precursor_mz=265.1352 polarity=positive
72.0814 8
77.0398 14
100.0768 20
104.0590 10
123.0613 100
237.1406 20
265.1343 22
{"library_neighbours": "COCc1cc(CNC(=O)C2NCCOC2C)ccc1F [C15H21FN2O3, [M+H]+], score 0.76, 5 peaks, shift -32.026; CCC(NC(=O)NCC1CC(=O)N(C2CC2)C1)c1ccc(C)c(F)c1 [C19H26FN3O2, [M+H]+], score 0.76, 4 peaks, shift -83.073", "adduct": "[M+H-NH3]+", "candidate_formulas": "C15H24NO2P (0.0 ppm), C16H24ClNO (-0.6 ppm), C14H20FN3O2 (+1.8 ppm), C14H23N3OS (-6.1 ppm), C9H23N5O3S (+8.2 ppm); 12 CHNOPSFCl formulas within 10 ppm", "formula": "C14H20FN3O2", "neutral_losses": "CO (carbon monoxide) to 237.1406", "smiles": "CC(C)(CNC(=O)NCCc1ccc(F)cc1)C(N)=O", "instrument": "Bruker timsTOF Pro 2", "collision_energy": "20/40 eV combined", "ccs": "161.8"}
